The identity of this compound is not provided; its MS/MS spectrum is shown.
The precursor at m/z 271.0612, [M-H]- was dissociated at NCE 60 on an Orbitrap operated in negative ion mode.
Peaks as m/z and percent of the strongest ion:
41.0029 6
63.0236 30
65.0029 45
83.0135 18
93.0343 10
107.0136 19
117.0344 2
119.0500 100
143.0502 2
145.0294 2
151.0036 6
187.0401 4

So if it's [M-H]-, the molecule itself is 271.0612 + 1.0073 = 272.0685 Da.
Within 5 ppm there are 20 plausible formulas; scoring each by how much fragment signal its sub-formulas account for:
C15H12O5 0.0 ppm, 100%
C13H14F2O2S +0.8 ppm, 100%
C10H13ClN4O3 +3.2 ppm, 100%
C9H13N4O4P +3.8 ppm, 100%
C12H13FO6 -4.2 ppm, 98%
Fragment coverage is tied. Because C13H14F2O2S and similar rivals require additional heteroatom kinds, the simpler C15H12O5 is chosen (0.0 ppm; RDBE 10).
Formulas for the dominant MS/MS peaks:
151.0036 C7H3O4-, loss of C8H8O
119.0500 C8H7O-, loss of C7H4O4
107.0136 C6H3O2-, loss of C9H8O3
93.0343 C6H5O-, loss of C9H6O4
63.0236 C5H3-, loss of C10H8O5
41.0029 C2HO-, loss of C13H10O4
For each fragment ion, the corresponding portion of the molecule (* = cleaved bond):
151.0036 *Oc1cc(O)cc(O)c1C(*)=O
119.0500 *CC(*)c1ccc(O)cc1
107.0136 *c1cc(O)cc(O)c1*
93.0343 *c1ccc(O)cc1
How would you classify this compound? Flavans
Name: naringenin; Formula: C15H12O5; SMILES: O=C1CC(c2ccc(O)cc2)Oc2cc(O)cc(O)c21
